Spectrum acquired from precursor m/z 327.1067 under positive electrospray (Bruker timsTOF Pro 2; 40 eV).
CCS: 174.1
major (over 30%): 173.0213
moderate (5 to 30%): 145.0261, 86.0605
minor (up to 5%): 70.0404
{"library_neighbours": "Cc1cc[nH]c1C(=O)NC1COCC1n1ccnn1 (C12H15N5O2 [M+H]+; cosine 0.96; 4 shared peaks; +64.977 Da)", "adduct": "[M+H]+", "formula": "C14H13F3N4O2", "fragments": "173.0213 C8H4F3O+; 145.0261 C7H4F3+; 86.0605 C4H8NO+", "smiles": "O=C(c1ccc(C(F)F)c(F)c1)N1CCOCC1c1nc[nH]n1", "name": "4-[4-(difluoromethyl)-3-fluorobenzoyl]-3-(1H-1,2,4-triazol-3-yl)morpholine"}
